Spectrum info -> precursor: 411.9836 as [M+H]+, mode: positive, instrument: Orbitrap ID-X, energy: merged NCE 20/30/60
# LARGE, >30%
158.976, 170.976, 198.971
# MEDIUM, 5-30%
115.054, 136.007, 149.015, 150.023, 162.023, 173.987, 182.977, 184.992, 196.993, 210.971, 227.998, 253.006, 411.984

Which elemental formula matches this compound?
C19H13Cl4NO
SMILES:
O=C1C(=Cc2ccc(Cl)c(Cl)c2)CNCC1=Cc1ccc(Cl)c(Cl)c1
